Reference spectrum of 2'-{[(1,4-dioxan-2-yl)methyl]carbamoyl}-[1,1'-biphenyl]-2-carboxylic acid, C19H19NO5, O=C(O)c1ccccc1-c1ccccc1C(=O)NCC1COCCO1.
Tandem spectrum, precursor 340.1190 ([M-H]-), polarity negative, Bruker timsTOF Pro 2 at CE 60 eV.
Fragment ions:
STRONG: 153.071
MEDIUM: 179.052, 207.083
WEAK: 181.067
CCS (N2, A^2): 180.0
